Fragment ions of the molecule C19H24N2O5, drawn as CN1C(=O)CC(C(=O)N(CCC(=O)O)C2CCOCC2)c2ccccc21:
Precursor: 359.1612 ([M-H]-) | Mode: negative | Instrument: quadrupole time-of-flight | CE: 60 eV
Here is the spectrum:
s (30-100%): 130.066 [C9H8N-] 158.061 [C10H8NO-]
m (5-30%): 160.076 [C10H10NO-] 132.081 [C9H10N-] 172.097 [C8H14NO3-] 116.049 [C8H6N-] 128.052 [C9H6N-]
w (0-5%): 100.076 [C5H10NO-] 172.102 [C11H12N2-]
